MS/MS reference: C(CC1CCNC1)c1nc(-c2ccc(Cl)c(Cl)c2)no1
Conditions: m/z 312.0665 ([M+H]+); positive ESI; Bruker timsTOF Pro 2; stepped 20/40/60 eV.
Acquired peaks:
strong (>30%): 82.066 312.067
medium (5-30%): 67.042 80.050 126.092
weak (<5%): 96.081 108.081 144.962 186.983
